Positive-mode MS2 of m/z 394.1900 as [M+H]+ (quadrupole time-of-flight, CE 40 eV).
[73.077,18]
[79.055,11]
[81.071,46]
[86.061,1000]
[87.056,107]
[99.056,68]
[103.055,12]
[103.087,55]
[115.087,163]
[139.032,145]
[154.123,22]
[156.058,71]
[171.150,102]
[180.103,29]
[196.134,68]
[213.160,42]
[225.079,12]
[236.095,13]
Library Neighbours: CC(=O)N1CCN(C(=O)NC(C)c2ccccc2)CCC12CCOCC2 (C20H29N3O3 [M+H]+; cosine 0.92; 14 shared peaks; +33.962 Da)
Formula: C20H28ClN3O3
Groups: amide, urea, benzene ring, aryl chloride
Smiles: CC(=O)N1CCN(C(=O)NCCc2cccc(Cl)c2)CCC12CCOCC2
